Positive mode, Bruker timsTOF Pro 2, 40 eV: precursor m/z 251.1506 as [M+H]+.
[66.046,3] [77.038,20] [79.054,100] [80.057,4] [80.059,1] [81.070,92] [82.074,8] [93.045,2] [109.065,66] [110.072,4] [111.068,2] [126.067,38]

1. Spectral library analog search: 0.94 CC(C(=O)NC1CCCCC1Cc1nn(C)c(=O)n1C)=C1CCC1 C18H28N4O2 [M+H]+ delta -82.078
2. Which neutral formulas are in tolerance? C12H18N4O2 (+1.4 ppm), C7H19ClN8 (+4.8 ppm), C10H23N2O3P (-5.2 ppm), C11H23ClN2O2 (-5.9 ppm); 7 CHNOPSFCl formulas within 10 ppm
3. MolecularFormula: C12H18N4O2
4. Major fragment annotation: 109.065 C7H9O+, 81.070 C6H9+, 79.054 C6H7+
5. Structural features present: amide
6. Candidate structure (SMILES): N(CCCc1nc(=O)[nH][nH]1)C(=O)C12CC(C)C1C2
